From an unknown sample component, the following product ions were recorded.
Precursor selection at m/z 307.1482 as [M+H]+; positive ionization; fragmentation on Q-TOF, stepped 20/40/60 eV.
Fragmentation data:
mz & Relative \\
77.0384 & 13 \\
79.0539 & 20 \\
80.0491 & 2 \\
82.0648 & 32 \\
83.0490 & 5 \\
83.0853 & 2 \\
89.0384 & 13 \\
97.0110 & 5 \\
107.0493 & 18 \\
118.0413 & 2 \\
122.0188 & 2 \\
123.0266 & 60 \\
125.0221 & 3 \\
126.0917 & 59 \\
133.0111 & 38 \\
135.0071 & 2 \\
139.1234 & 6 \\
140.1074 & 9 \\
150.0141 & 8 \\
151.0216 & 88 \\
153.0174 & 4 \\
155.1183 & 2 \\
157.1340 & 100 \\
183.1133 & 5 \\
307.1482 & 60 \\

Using [M+H]+, the arithmetic 307.1482 - 1.0073 gives 306.1409 Da for M.
Mass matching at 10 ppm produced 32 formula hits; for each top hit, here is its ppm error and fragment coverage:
C13H23FN2O3S -1.4 ppm, 56%
C11H17F3N6O -2.2 ppm, 49%
C16H22N2O2S +2.4 ppm, 83%
C13H20F2N2O4 +5.9 ppm, 43%
C9H19FN8OS +7.4 ppm, 82%
Result: C16H22N2O2S (+2.4 ppm, RDBE 7). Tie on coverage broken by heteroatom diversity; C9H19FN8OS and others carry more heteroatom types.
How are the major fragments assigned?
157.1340 C8H17N2O+, loss of C8H6OS
151.0216 C8H7OS+, loss of C8H16N2O
133.0111 C8H5S+, loss of C8H18N2O2
126.0917 C7H12NO+, loss of C9H11NOS
123.0266 C7H7S+, loss of C9H16N2O2
107.0493 C7H7O+, loss of C9H16N2OS
82.0648 C5H8N+, loss of C11H15NO2S
79.0539 C6H7+, loss of C10H16N2O2S
77.0384 C6H5+, loss of C10H18N2O2S
Fragment-to-structure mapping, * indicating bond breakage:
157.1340 *N1CCC(CC(=O)NC)CC1
151.0216 *C(=O)C1CC1c1ccsc1
123.0266 *C1CC1c1ccsc1
82.0648 *C1CCN(*)CC1
Record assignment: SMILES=C1CC(CC(=O)NC)CCN1C(=O)C1CC1c1ccsc1; formula=C16H22N2O2S
